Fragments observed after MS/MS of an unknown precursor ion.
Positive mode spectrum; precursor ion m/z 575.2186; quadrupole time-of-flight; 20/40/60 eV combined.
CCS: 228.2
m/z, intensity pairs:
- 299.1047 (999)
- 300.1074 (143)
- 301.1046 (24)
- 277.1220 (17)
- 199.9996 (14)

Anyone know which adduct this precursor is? [2M+Na]+. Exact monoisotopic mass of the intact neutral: 276.1144. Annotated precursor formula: C22H40N4NaO8S2+. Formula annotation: C11H20N2O4S. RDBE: 3. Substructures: carboxylic acid; sulfonamide; piperidine; pyrrolidine. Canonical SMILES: CC1CCCN(S(=O)(=O)N2CCC(C(=O)O)C2)C1.
